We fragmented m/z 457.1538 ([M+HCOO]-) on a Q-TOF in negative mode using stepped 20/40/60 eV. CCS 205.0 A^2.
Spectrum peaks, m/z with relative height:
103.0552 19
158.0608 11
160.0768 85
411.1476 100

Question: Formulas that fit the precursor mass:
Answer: C14H27ClFN6O3P (+0.3 ppm), C23H25ClN2O3 (+0.6 ppm), C16H27F3N4OS2 (-5.4 ppm), C20H25FO8 (+5.5 ppm); 166 CHNOPSFCl formulas within 10 ppm
Question: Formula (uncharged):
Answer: C23H25ClN2O3
Question: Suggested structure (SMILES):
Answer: O=C(NCC1(c2ccc(Cl)cc2)CCOCC1)C1CN(C)C(=O)c2ccccc21
